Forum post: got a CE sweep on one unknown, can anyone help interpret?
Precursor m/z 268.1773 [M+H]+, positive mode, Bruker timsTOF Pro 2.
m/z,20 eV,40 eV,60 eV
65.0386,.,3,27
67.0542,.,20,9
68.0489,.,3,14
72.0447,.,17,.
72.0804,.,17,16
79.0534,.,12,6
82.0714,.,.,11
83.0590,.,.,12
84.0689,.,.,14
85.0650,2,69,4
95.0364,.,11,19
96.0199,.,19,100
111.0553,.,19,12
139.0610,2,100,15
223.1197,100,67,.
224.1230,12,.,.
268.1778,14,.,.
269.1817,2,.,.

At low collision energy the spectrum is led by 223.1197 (C10H15N4O2+); at high energy, 96.0199 (C3H2N3O+) takes over.
{"formula": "C12H21N5O2", "smiles": "CN(C)CCN(CC1CCCO1)C(=O)c1c[nH]nn1"}
